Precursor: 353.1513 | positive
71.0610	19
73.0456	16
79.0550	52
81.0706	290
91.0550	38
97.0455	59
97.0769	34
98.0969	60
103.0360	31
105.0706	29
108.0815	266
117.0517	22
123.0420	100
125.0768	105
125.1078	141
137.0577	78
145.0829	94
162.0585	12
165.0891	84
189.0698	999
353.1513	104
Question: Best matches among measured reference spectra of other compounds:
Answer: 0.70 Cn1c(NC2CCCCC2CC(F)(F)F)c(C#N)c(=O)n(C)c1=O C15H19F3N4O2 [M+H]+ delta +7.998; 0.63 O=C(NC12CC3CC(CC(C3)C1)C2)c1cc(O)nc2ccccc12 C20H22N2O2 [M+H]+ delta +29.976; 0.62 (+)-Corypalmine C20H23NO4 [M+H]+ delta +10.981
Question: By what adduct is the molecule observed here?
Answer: [M+H]+
Question: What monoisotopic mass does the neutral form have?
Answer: 352.1432
Question: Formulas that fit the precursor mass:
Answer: C15H23F3N2O2S (+2.2 ppm), C13H20N8O2S (+2.9 ppm), C17H24N2O4S (-4.7 ppm), C15H20F4N2O3 (+8.6 ppm); 76 CHNOPSFCl formulas within 10 ppm
Question: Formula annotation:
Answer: C15H23F3N2O2S
Question: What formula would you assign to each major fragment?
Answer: 165.0891 C8H12F3+; 145.0829 C8H11F2+; 137.0577 C6H8F3+; 123.0420 C5H6F3+; 103.0360 C5H5F2+; 98.0969 C6H12N+; 81.0706 C6H9+
Question: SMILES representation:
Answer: N#CC1(CS(=O)(=O)NC2CCCCC2CC(F)(F)F)CCCC1
Question: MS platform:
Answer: Bruker timsTOF Pro 2
Question: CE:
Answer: 40 eV
Question: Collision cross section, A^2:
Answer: 175.4
